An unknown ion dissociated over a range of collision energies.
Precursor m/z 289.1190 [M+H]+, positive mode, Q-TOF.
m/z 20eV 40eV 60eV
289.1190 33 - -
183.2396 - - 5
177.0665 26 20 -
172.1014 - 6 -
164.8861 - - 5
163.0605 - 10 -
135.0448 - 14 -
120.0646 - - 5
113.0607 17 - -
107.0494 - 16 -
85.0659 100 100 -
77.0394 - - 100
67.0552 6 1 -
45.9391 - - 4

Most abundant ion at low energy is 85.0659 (C5H9O+); at high energy it is 77.0394 (C6H5+).
What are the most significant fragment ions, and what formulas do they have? 177.0665 C9H9N2O2+, 135.0448 C8H7O2+, 107.0494 C7H7O+, 85.0659 C5H9O+, 77.0394 C6H5+. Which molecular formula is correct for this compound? C15H16N2O4. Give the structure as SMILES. COC(=O)c1ccc(-c2noc(C3CCOCC3)n2)cc1.
